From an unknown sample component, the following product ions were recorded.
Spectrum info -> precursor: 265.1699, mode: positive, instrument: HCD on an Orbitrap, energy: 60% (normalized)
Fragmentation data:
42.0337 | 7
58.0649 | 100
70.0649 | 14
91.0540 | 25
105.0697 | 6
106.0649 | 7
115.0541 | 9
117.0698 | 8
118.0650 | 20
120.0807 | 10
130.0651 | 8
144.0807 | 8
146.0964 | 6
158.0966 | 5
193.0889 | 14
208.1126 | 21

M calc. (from [M+H]+): 265.1699 - 1.0073 = 264.1626 Da
Even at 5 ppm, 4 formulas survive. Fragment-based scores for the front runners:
C18H20N2 -0.1 ppm, 100%
C8H18F2N8 +1.4 ppm, 75%
C10H24N4O2S +2.4 ppm, 50%
C15H21FN2O -4.4 ppm, 87%
Selected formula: C18H20N2 (error -0.1 ppm, RDBE 10).
Formulas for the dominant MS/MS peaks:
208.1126 C15H14N+, loss of C3H7N
193.0889 C14H11N+, loss of C4H10N
120.0807 C8H10N+, loss of C10H11N
118.0650 C8H8N+, loss of C10H13N
91.0540 C7H7+, loss of C11H14N2; benzyl/tropylium
70.0649 C4H8N+, loss of C14H13N
58.0649 C3H8N+, loss of C15H13N
Solution: mianserin (C18H20N2), SMILES CN1CCN2c3ccccc3Cc3ccccc3C2C1.
